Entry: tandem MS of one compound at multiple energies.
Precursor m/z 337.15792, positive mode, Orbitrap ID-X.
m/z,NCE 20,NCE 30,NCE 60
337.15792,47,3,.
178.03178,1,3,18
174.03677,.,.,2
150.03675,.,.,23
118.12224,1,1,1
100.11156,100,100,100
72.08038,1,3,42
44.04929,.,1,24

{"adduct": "[M+H]+", "formula": "C17H24N2O3S", "smiles": "CCN(CC)CCOC(=O)CC1(C)Sc2ccccc2NC1=O"}
